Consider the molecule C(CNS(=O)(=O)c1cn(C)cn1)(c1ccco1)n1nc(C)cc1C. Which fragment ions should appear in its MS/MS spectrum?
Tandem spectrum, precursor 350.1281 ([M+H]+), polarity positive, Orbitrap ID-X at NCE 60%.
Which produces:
large (>30%): 109.0519
medium (5-30%): 80.0491,81.0570,97.0757,129.0114
small (<5%): 101.0165
